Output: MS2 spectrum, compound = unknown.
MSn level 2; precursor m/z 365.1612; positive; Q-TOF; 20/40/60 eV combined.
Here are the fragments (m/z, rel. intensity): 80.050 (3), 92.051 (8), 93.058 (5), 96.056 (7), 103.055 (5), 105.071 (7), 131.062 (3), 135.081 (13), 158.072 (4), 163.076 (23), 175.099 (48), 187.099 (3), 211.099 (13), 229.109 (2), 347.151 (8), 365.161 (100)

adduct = [M+H]+
neutral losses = H2O (water) to 347.151
formula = C20H20N4O3
smiles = COc1ccc2c(c1)CC(C(=O)Nc1ccn(Cc3ccncc3)n1)CO2
name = 6-methoxy-N-{1-[(pyridin-4-yl)methyl]-1H-pyrazol-3-yl}-3,4-dihydro-2H-1-benzopyran-3-carboxamide
